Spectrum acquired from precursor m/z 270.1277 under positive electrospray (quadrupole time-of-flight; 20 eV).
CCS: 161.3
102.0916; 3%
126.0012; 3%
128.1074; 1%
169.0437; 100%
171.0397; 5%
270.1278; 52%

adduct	[M+H]+
formula	C12H19N3O2S
smiles	Cc1ncc(C(=O)NCCN2CCOCC2C)s1
